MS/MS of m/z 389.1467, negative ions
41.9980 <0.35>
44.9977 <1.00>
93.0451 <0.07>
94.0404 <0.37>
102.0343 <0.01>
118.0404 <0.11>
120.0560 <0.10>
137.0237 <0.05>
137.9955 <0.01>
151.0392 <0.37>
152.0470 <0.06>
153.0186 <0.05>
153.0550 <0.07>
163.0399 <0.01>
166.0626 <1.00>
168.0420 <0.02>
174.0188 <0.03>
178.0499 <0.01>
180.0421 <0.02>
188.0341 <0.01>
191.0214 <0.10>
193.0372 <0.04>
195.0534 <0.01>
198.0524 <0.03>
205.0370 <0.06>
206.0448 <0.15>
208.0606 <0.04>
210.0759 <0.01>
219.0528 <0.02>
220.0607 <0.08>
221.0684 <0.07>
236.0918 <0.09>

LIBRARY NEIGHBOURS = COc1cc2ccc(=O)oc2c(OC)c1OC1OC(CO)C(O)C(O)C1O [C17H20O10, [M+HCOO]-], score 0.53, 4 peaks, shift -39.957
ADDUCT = [M+HCOO]-
NEUTRAL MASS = 344.1485
CANDIDATE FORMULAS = C17H20N4O4 (+0.1 ppm), C9H22ClFN8O3 (-0.7 ppm), C15H25N2O5P (-4.7 ppm); 32 CHNOPSFCl formulas within 5 ppm
FORMULA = C17H20N4O4
PRECURSOR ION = C18H21N4O6-
FRAGMENTS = 118.0404 C6H4N3-, 94.0404 C4H4N3-, 41.9980 CNO-
SMILES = COc1cc(C(=O)NC2CN(c3cnccn3)C2)cc(OC)c1OC
NAME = 3,4,5-trimethoxy-N-[1-(pyrazin-2-yl)azetidin-3-yl]benzamide
INSTRUMENT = Orbitrap ID-X
COLLISION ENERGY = NCE 60%
